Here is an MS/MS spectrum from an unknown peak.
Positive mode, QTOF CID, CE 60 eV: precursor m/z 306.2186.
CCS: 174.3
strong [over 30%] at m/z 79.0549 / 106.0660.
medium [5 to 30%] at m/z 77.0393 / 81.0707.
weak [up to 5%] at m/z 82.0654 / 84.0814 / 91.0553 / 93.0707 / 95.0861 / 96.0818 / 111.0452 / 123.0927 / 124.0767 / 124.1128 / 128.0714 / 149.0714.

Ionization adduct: [M+H]+. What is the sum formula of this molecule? C17H27N3O2. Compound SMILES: Cc1cccc(CNC(=O)N2CCCC2(CO)CC(C)C)n1.
